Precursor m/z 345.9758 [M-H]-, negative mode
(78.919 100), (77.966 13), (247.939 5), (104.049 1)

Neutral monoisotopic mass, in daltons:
346.9827
So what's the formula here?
C12H14BrNO4S
Are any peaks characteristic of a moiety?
78.919 = bromide
Please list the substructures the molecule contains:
carboxylic acid, sulfonamide, benzene ring, aryl bromide
What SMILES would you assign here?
c1(Br)cc(C)ccc1S(=O)(=O)NC1CC(C(=O)O)C1
Instrument:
Bruker timsTOF Pro 2
Collision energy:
60 eV
Collision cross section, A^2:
166.2
